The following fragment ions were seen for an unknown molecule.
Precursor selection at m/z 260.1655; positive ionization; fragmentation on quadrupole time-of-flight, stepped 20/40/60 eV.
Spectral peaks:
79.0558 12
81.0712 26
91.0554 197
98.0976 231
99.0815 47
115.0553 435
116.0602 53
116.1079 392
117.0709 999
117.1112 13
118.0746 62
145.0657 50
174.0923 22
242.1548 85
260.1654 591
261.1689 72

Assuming [M+H]+, what neutral mass results? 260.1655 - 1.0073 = 259.1582 Da.
Within 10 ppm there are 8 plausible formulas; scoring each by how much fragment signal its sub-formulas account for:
C13H22FNO3 -0.6 ppm, 37%
C16H21NO2 +3.8 ppm, 93%
C6H19F2N7O2 +5.4 ppm, 30%
C13H25NO2S -9.2 ppm, 26%
C9H18FN7O +9.8 ppm, 39%
Most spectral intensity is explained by C16H21NO2; it sits at +3.8 ppm with RDBE 7.
Fragment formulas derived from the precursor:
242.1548 C16H20NO+, loss of water (H2O)
145.0657 C10H9O+, loss of C6H13NO
117.0709 C9H9+, loss of C7H13NO2
116.1079 C6H14NO+, loss of C10H8O
115.0553 C9H7+, loss of C7H15NO2
98.0976 C6H12N+, loss of C10H10O2
91.0554 C7H7+, loss of C9H15NO2; benzyl/tropylium
Cleaved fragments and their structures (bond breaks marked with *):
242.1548 *CC1(C)CCCN1C(=O)C1Cc2ccccc2C1
145.0657 *C(=O)C1Cc2ccccc2C1
117.0709 *C1Cc2ccccc2C1
116.1079 *N1CCCC1(C)CO
Solution: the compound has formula C16H21NO2 and SMILES CC1(CO)CCCN1C(=O)C1Cc2ccccc2C1.
